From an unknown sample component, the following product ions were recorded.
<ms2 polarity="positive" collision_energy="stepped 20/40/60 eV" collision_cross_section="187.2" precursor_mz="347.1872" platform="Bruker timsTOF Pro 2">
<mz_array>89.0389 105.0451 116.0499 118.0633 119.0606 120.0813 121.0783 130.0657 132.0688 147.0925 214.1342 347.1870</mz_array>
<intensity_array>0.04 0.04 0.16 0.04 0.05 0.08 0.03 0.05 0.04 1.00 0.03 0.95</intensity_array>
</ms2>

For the [M+H]+ case the neutral comes to 347.1872 - 1.0073 = 346.1799 Da.
Within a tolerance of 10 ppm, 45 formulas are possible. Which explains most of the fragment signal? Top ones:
C21H22N4O +1.6 ppm, 95%
C19H27N2O2P -3.2 ppm, 96%
C20H27ClN2O -3.7 ppm, 96%
Fragment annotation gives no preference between C21H22N4O and C19H27N2O2P; C21H22N4O is the formula (+1.6 ppm, RDBE 13).
Identify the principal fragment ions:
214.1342 C13H16N3+, loss of C8H7NO
147.0925 C9H11N2+, loss of C12H12N2O
132.0688 C8H8N2+, loss of C13H15N2O
130.0657 C9H8N+, loss of C12H15N3O
121.0783 C7H9N2+, loss of C14H14N2O
119.0606 C7H7N2+, loss of C14H16N2O
116.0499 C8H6N+, loss of C13H17N3O
105.0451 C6H5N2+, loss of C15H18N2O
89.0389 C7H5+, loss of C14H18N4O
Bond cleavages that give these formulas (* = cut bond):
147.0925 *c1cc(N2CCCC2)ccn1
132.0688 *N(*)Cc1cccc(C#N)c1
116.0499 *Cc1cccc(C#N)c1
89.0389 *Cc1cccc(*)c1
The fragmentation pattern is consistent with C=CCN(Cc1cccc(C#N)c1)C(=O)c1cc(N2CCCC2)ccn1, formula C21H22N4O.
